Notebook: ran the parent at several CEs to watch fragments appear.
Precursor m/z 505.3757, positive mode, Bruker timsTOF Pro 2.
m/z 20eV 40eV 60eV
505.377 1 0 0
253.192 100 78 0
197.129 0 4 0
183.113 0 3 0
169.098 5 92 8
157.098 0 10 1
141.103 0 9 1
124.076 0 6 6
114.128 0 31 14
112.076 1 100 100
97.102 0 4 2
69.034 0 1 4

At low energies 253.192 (C14H25N2O2+) dominates the spectrum; 112.076 (C6H10NO+) does so at high energies.
1. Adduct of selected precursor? [2M+H]+
2. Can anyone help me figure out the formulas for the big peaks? 253.192 C14H25N2O2+, 169.098 C8H13N2O2+, 157.098 C7H13N2O2+, 114.128 C7H16N+, 112.076 C6H10NO+
3. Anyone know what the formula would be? C14H24N2O2
4. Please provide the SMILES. CC1CC(=O)NC(C(=O)NC2C(C)(C)C2(C)C)C1
